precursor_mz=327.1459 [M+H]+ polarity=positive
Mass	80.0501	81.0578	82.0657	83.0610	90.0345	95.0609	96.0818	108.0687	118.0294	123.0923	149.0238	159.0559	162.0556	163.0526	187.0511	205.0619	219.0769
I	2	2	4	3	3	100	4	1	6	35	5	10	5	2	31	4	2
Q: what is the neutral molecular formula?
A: C17H18N4O3
Q: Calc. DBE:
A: 11
Q: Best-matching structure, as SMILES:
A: Cc1nnc(-c2cccc(C(=O)OCCCc3cnn(C)c3)c2)o1
Q: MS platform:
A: Bruker timsTOF Pro 2
Q: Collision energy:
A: 40 eV
Q: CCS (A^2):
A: 170.6
